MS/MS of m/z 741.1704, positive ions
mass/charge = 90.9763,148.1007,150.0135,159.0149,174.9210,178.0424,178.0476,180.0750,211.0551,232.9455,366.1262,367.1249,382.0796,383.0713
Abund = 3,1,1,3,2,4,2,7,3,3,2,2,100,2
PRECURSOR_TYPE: [2M+Na]+. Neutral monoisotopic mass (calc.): 359.0893. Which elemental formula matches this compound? C15H13F4N3O3. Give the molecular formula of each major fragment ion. 180.0750 C6H11N3NaO2+. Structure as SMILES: CC(=O)N1CC(O)CC1c1nc(-c2cc(F)ccc2C(F)(F)F)no1. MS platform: Bruker timsTOF Pro 2. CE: 60 eV. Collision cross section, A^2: 242.9.
